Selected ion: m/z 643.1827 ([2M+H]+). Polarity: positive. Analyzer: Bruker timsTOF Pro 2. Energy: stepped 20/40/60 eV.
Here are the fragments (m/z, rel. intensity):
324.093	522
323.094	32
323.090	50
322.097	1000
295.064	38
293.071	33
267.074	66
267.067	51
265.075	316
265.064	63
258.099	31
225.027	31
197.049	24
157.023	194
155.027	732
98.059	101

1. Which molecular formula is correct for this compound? C15H16ClN3O3
2. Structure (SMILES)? n1c(Cc2cc(Cl)ccc2OC)noc1C1(C)CNC(=O)C1
